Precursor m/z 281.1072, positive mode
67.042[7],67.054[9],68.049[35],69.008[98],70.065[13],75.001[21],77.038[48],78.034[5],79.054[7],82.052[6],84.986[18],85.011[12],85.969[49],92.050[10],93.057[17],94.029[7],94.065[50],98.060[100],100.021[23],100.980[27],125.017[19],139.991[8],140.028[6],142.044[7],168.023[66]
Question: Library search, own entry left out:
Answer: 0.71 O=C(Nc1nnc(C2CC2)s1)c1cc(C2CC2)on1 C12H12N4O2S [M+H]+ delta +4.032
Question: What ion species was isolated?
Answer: [M+H]+
Question: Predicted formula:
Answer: C12H16N4O2S
Question: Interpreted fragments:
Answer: 168.023 C6H6N3OS+, 98.060 C5H8NO+, 94.065 C6H8N+, 77.038 C6H5+, 69.008 C2HN2O+
Question: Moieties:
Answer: alcohol, urea, piperidine
Question: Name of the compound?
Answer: rac-(1R,6R)-N-(5-cyclopropyl-1,3,4-thiadiazol-2-yl)-1-hydroxy-3-azabicyclo[4.1.0]heptane-3-carboxamide
Question: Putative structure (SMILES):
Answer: O=C(Nc1nnc(C2CC2)s1)N1CCC2CC2(O)C1
Question: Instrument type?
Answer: Bruker timsTOF Pro 2
Question: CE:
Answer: 60 eV
Question: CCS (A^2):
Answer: 165.0
